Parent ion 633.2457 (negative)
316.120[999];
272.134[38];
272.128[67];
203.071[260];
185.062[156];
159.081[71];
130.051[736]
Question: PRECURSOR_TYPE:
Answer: [2M-H]-
Question: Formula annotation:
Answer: C17H19NO5
Question: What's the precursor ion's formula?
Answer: C34H37N2O10-
Question: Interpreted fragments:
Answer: 316.120 C17H18NO5-; 185.062 C12H9O2-; 130.051 C5H8NO3-
Question: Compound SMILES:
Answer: Cc1ccc2c(CC(=O)N3CCOCC3C(=O)O)coc2c1C
Question: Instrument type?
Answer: Bruker timsTOF Pro 2
Question: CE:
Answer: stepped 20/40/60 eV
Question: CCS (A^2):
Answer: 238.4
